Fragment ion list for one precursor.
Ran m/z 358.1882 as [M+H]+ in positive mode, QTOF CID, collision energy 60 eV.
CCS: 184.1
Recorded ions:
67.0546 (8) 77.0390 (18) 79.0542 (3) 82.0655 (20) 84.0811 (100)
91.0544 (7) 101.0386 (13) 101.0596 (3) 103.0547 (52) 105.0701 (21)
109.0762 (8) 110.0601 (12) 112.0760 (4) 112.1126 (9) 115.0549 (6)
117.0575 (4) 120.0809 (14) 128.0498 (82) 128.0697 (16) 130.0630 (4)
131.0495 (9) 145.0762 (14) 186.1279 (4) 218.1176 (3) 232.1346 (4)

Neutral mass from [M+H]+: 358.1882 - 1.0073 = 357.1809 Da.
Entry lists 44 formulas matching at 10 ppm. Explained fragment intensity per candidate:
C18H23N5O3 +2.3 ppm, 100%
C16H20FN9 -4.6 ppm, 98%
C12H24N9O2P +5.2 ppm, 100%
C18H23F4N3 -5.3 ppm, 95%
C13H21F2N9O -7.8 ppm, 99%
C18H23N5O3 and C12H24N9O2P tie on the fragments. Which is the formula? C18H23N5O3 (+2.3 ppm, RDBE 10).
Peak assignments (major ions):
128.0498 C9H6N+, loss of C9H18N4O3
105.0701 C8H9+, loss of C10H15N5O3
103.0547 C8H7+, loss of C10H17N5O3
84.0811 C5H10N+, loss of C13H14N4O3; tetrahydropyridinium (piperidine type)
82.0655 C5H8N+, loss of C13H16N4O3
The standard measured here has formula C18H23N5O3 and structure CCOC(=O)C1CCCN(C(=O)C(Cc2ccccc2)n2cnnn2)C1.
